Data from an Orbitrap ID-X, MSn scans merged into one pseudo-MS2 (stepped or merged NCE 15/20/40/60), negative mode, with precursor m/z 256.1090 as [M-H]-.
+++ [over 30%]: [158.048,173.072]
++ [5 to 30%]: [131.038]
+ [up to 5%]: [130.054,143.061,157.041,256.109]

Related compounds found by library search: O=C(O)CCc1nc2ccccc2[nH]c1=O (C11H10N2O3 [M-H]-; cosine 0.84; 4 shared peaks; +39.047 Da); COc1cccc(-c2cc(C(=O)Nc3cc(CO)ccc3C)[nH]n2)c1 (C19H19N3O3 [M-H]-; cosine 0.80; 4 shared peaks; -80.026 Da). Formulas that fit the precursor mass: C14H15N3O2 (-0.6 ppm), C6H17ClFN7O (-1.7 ppm), C7H15N9S (-3.3 ppm), C8H21Cl2N5 (-4.4 ppm), C9H15F4N3O (+4.5 ppm); 8 CHNOPSFCl formulas within 5 ppm. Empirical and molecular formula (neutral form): C14H15N3O2. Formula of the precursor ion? C14H14N3O2-. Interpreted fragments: 173.072 C10H9N2O-, 158.048 C9H6N2O-, 157.041 C9H5N2O-. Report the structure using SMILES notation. Cn1c(=O)ccc2ccc(NC(=O)NC3CC3)cc21.
